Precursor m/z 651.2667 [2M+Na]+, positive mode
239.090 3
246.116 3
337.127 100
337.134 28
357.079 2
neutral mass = 314.1379
formula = C16H18N4O3
smiles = O=C(c1cccc2c1OCCO2)N1CCCC1Cn1ccnn1
instrument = Bruker timsTOF Pro 2
collision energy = stepped 20/40/60 eV
ccs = 234.8
